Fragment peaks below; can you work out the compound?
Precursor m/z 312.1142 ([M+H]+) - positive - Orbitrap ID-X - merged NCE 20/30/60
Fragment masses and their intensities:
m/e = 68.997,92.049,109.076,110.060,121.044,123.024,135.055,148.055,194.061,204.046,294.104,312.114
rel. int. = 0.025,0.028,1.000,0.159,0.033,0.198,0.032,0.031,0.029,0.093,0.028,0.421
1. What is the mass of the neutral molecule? 311.1070
2. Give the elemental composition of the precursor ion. C17H15FN3O2+
3. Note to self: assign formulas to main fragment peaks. 204.046 C11H7FNO2+, 148.055 C9H7FN+, 135.055 C7H7N2O+, 109.076 C6H9N2+
4. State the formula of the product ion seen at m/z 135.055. C7H7N2O+
5. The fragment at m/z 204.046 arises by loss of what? C6H8N2
6. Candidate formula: C17H14FN3O2
7. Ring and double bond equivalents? 12
8. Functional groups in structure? amide, benzene ring, pyridine, aryl fluoride
9. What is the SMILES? Cc1cccnc1NC(=O)Cc1cc(-c2ccccc2F)on1
